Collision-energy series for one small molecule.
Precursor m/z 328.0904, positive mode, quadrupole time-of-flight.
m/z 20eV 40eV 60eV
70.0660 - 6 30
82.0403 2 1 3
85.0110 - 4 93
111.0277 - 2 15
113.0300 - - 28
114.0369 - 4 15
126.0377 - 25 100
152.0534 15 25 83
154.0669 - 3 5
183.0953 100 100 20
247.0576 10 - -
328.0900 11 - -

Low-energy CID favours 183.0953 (C9H15N2S+), whereas high-energy CID favours 126.0377 (C6H8NS+).
Adduct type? [M+H]+
Annotated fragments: 247.0576 C9H15N2O2S2+, 183.0953 C9H15N2S+, 152.0534 C8H10NS+, 126.0377 C6H8NS+, 114.0369 C5H8NS+, 113.0300 C5H7NS+, 111.0277 C6H7S+, 70.0660 C4H8N+
Q: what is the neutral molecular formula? C12H17N5O2S2
Chemical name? N,1-dimethyl-N-(2-methyl-4,5,6,7-tetrahydro-1,3-benzothiazol-7-yl)-1H-1,2,3-triazole-4-sulfonamide
What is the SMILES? n1nc(S(=O)(=O)N(C)C2CCCc3nc(C)sc32)cn1C
